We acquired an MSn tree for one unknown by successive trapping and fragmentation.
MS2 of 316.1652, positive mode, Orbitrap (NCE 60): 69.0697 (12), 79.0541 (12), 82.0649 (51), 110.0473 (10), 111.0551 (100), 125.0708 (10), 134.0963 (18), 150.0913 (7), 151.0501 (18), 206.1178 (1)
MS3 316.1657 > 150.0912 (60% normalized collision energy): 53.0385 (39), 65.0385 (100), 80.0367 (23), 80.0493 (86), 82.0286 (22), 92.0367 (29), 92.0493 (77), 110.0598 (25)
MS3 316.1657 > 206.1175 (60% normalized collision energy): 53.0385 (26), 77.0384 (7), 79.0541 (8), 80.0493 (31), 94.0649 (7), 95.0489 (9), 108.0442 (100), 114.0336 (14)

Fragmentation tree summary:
C17H22N3O3+ -(C8H10N2O2)-> C9H12NO+
Q: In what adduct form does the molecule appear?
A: [M+H]+
Q: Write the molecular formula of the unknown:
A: C17H21N3O3
Q: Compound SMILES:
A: COc1ncccc1NC(=O)CC1(n2cccc2)CCOCC1
Q: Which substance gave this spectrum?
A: EiM08-38832
